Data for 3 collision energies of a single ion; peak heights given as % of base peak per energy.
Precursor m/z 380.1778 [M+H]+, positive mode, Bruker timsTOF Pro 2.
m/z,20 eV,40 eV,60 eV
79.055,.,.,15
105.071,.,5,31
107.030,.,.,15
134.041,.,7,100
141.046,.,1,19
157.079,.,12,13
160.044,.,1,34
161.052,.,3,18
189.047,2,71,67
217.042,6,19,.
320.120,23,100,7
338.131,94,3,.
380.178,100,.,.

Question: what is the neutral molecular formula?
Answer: C22H22FN3O2
Question: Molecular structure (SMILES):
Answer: CCc1ccc(N(C(=O)c2nn(-c3ccc(F)cc3)ccc2=O)C(C)C)cc1
